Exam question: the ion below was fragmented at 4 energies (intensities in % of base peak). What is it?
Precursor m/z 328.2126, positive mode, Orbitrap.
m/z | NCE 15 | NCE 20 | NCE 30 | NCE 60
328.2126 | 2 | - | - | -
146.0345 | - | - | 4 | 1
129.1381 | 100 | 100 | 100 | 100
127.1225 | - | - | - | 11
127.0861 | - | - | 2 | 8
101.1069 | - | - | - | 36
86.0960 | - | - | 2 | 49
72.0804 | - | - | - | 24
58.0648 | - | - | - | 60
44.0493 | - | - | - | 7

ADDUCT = [M+H]+
FRAGMENTS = 129.1381 C7H17N2+; 127.1225 C7H15N2+; 101.1069 C5H13N2+; 86.0960 C5H12N+; 72.0804 C4H10N+; 58.0648 C3H8N+
FORMULA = C18H25N5O
SMILES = c1c(NC(=O)N2CCCN(CC)CC2)cnn1Cc1ccccc1
